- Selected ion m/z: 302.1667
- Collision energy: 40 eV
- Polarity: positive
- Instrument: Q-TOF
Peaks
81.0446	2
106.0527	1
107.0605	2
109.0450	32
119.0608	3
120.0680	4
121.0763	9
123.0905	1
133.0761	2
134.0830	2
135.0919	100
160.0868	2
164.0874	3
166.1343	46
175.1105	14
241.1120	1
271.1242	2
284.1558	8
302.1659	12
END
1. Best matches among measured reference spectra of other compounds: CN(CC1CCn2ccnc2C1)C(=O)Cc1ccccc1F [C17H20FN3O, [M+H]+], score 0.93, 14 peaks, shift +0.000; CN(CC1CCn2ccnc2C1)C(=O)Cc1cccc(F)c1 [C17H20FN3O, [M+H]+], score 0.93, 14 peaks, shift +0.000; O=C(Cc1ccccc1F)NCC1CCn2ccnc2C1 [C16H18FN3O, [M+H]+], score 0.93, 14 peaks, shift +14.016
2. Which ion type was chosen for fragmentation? [M+H]+
3. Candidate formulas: C17H20FN3O (+1.3 ppm), C7H21F2N9S (-4.8 ppm), C11H22F3N3O3 (-6.3 ppm), C11H25ClFN3O3 (+8.6 ppm); 21 CHNOPSFCl formulas within 10 ppm
4. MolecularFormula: C17H20FN3O
5. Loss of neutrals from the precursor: H2O (water) to 284.1558
6. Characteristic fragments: 109.0450 = fluorobenzyl
7. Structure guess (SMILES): CN(CC1CCn2ccnc2C1)C(=O)Cc1ccc(F)cc1
